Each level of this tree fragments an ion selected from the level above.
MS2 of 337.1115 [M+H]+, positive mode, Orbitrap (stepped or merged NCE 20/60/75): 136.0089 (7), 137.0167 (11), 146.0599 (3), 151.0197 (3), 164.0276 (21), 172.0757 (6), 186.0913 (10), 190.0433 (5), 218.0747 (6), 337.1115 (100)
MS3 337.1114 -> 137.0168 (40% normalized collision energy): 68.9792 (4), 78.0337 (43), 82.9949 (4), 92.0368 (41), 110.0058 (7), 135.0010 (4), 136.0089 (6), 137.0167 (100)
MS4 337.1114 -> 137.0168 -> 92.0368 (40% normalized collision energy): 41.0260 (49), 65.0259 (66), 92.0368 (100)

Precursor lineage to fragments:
C18H17N4OS+ -(C12H12N2O)-> C6H5N2S+ -(CHS)-> C5H4N2+
Molecular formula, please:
C18H16N4OS
Putative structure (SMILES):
c1ccc2oc(C3CCCN(c4nc5cnccc5s4)C3)nc2c1
